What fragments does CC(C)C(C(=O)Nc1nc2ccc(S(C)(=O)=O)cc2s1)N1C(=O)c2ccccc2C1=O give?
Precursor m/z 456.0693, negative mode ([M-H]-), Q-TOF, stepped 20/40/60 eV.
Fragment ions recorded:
large (>30%): 456.070 [C21H18N3O5S2-],226.996,146.025 [C8H4NO2-]
medium (5-30%): 148.011 [C7H4N2S-]
small (<5%): 377.083,225.989
Collision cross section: 213.0
